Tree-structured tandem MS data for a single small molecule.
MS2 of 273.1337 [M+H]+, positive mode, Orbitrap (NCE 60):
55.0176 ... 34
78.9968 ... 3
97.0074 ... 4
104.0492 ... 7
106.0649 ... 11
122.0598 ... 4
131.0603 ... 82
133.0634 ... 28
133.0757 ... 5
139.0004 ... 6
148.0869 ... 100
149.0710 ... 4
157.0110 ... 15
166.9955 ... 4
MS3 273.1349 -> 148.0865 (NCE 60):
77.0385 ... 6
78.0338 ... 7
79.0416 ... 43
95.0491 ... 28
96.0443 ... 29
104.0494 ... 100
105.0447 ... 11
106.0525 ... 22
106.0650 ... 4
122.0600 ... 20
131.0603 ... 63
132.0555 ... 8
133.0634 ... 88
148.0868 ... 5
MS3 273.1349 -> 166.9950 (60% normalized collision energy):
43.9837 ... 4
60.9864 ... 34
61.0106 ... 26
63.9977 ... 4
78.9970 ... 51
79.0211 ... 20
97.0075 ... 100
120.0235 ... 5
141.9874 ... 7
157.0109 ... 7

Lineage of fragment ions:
C14H17N4O2+ -(C6H7NO2)-> C8H10N3+
- Elemental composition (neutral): C14H16N4O2
- SMILES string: CCc1cccnc1-c1noc(C2CN(C(C)=O)C2)n1
